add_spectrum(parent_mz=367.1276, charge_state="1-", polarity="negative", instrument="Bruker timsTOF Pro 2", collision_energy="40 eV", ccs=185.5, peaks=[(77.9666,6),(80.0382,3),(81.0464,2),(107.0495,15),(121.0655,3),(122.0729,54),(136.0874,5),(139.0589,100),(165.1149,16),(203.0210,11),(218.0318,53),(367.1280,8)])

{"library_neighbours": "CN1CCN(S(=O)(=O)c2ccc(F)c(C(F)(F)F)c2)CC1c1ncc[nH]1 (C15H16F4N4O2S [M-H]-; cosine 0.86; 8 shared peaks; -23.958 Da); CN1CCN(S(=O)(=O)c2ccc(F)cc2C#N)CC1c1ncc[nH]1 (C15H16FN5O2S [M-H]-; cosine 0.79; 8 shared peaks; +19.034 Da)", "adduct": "[M-H]-", "neutral_mass": "368.1341", "candidate_formulas": "C16H24N4O2S2 (+2.2 ppm), C12H21F5N2O5 (-5.9 ppm), C9H24F3N6O2PS (-6.1 ppm), C10H21ClN8O5 (+6.9 ppm); 100 CHNOPSFCl formulas within 10 ppm", "formula": "C16H24N4O2S2", "fragments": "218.0318 C8H12NO2S2-, 203.0210 C8H11O2S2-, 165.1149 C8H13N4-, 139.0589 C8H11S-, 122.0729 C6H8N3-", "smiles": "CN1CCN(S(=O)(=O)c2ccc(C(C)(C)C)s2)CC1c1ncc[nH]1"}
